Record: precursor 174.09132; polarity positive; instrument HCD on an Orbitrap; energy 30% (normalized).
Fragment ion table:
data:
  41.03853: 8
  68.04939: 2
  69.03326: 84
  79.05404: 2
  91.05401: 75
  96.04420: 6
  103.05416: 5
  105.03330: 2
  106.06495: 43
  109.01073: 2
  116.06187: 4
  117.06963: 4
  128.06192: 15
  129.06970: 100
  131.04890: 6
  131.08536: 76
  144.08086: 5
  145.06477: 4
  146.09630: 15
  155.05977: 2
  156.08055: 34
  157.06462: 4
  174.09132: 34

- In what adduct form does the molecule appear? [M+H-H2O]+
- What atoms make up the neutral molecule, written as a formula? C11H13NO2
- Elucidated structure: O=C(O)C1CCNC1c1ccccc1
